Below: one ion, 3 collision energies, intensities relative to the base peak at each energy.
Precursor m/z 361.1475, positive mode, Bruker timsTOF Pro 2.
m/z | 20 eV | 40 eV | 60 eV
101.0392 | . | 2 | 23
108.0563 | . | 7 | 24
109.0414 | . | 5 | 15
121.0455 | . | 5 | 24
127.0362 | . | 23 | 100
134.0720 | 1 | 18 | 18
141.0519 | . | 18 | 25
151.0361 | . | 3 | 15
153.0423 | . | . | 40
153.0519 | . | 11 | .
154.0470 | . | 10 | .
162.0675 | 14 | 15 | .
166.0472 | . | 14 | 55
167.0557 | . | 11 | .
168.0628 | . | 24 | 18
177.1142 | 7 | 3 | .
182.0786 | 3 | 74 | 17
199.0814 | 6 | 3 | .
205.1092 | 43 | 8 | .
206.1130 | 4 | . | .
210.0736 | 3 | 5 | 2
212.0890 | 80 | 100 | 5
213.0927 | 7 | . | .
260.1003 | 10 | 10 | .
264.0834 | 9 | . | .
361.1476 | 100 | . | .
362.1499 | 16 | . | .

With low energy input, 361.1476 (C18H19F2N4O2+) is the prominent product ion; with high energy input, 127.0362 (C7H5F2+) is.
Ion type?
[M+H]+
Annotate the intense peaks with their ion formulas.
212.0890 C11H12F2NO+; 182.0786 C10H10F2N+; 168.0628 C9H8F2N+; 166.0472 C9H6F2N+; 154.0470 C8H6F2N+; 153.0519 C9H7F2+; 151.0361 C9H5F2+; 141.0519 C8H7F2+
Identify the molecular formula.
C18H18F2N4O2
Putative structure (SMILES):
Cn1cc(-c2cc(CN3CCOC(c4ccc(F)cc4F)C3)on2)cn1
